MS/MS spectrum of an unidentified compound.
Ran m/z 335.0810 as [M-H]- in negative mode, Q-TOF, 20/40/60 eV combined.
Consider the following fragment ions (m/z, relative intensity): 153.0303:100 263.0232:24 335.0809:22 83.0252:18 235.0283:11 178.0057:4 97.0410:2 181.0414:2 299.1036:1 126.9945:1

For [M-H]- the neutral molecule weighs 335.0810 + 1.0073 = 336.0883.
Within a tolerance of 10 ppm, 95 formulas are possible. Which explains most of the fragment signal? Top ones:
C9H17ClN8O2S -0.3 ppm, 100%
C16H17ClN2O4 +1.8 ppm, 100%
C15H17N2O5P +2.3 ppm, 99%
Explained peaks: C16H17ClN2O4 ties C9H17ClN8O2S. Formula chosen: C16H17ClN2O4 (+1.8 ppm, RDBE 9).
Identify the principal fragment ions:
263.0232 C12H8ClN2O3-, loss of C4H8O
235.0283 C11H8ClN2O2-, loss of C5H8O2
178.0057 C9H5ClNO-, loss of C7H11NO3
153.0303 C6H5N2O3-, loss of C10H11ClO
83.0252 C3H3N2O-, loss of C13H13ClO3
Structural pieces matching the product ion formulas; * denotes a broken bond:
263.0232 *c1cccc(Cl)c1C(=O)NC1CC(=O)N(C)C1=O
153.0303 *C(=O)NC1CC(=O)N(C)C1=O
Record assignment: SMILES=CN1C(=O)CC(NC(=O)c2c(Cl)cccc2OCC2CC2)C1=O; formula=C16H17ClN2O4
